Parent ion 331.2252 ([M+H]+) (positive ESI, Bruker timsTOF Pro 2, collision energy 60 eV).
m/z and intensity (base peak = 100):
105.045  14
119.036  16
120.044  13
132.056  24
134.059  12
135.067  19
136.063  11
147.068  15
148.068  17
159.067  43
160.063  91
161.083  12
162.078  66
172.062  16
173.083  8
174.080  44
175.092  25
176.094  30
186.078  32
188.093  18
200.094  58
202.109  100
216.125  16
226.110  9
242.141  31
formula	C17H26N6O
smiles	C1CC1n1cnc2c(N3CCN(CC(C)(C)O)C(C)C3)ncnc21
name	1-[4-(9-cyclopropyl-9H-purin-6-yl)-2-methylpiperazin-1-yl]-2-methylpropan-2-ol
